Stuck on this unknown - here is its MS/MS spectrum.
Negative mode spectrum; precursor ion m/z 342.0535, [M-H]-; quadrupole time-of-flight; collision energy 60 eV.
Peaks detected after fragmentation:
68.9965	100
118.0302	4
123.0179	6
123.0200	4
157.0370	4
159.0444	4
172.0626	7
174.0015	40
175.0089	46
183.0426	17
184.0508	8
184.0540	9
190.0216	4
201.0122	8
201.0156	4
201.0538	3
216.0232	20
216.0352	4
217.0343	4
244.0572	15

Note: [M-H]- assumed; M = 342.0535 + 1.0073 = 343.0608 Da.
Filtering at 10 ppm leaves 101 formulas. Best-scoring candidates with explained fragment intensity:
C14H12F3N3O2S +1.6 ppm, 100%
C12H9N9O2S +2.3 ppm, 100%
C13H11F2N3O6 -2.4 ppm, 100%
C10H14N7O3PS -2.5 ppm, 100%
C11H14ClN7O2S -3.0 ppm, 100%
Tie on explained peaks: C14H12F3N3O2S vs C12H9N9O2S. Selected C14H12F3N3O2S at +1.6 ppm, RDBE 9.
Going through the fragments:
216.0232 C10H6N3OS-, loss of C4H5F3O
201.0122 C10H5N2OS-, loss of C4H6F3NO
118.0302 C7H4NO-, loss of C7H7F3N2OS
68.9965 CF3-, loss of C13H11N3O2S
Which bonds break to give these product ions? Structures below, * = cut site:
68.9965 *C(F)(F)F
This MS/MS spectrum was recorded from C(F)(F)(F)CNc1nc(-c2ccc3c(c2)NC(=O)CO3)c(C)s1, which has the formula C14H12F3N3O2S.
